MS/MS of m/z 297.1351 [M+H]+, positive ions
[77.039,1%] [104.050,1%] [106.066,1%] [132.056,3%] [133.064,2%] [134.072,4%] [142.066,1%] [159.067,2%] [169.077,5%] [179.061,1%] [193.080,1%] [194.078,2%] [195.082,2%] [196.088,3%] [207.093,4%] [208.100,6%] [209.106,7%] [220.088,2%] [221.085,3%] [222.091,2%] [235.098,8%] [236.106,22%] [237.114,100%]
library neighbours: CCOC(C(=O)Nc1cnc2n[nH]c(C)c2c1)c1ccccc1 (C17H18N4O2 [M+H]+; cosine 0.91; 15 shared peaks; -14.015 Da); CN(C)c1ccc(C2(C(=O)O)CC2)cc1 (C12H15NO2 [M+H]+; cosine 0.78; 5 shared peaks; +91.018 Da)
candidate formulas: C9H16N10S (-0.6 ppm), C8H18ClFN8O (+0.7 ppm), C11H19F3N4S (-1.4 ppm), C16H16N4O2 (+1.7 ppm), C11H17ClN8 (+4.6 ppm); 29 CHNOPSFCl formulas within 10 ppm
formula: C16H16N4O2
smiles: C(=O)(Nc1cnc2[nH]nc(C)c2c1)C(OC)c1ccccc1
instrument: Bruker timsTOF Pro 2
collision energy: 40 eV
ccs: 177.5
